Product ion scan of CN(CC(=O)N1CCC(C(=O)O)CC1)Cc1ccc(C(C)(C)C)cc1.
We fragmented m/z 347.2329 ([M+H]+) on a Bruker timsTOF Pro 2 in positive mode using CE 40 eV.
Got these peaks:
Mass;Relative intensity
105.0703;0.11
117.0706;0.06
119.0861;0.12
132.0938;0.17
147.1173;1.00
